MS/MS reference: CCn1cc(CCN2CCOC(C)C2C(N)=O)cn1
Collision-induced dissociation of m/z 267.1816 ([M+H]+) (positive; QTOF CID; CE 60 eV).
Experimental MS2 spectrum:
dominant (over 30%) | 95.061
intermediate (5 to 30%) | 68.050	69.045	123.092
minor (up to 5%) | 78.034
CCS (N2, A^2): 160.4
